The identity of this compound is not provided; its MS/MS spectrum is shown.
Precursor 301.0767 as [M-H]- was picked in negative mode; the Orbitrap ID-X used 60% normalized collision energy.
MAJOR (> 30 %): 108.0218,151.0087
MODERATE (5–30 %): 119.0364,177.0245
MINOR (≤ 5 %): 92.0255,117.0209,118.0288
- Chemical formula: C14H14N4O2S
- Predicted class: Imidazopyrimidines
- Predicted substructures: methoxy, thioether, benzene ring, imidazole, pyrimidine
- Tentative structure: COc1ccc(OCCSc2ncnc3nc[nH]c23)cc1
